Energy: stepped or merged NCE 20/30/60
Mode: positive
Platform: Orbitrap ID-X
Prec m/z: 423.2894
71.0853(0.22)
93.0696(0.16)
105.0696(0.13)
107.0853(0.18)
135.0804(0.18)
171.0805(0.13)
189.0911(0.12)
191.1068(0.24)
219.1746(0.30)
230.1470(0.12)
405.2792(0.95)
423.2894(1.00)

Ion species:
[M+H-2H2O]+
Neutral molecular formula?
C28H42O5
Which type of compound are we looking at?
Oxosteroids
Structure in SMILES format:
OC12C=CC3=C4CCC5C(C)C(C(O)C(C)C(C)C)CC45CC(=O)C3(O)C1(C)CCC(O)C2
Name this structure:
3,5,9,23-Tetrahydroxy-18,22-cycloergosta-6,8(14)-dien-11-one
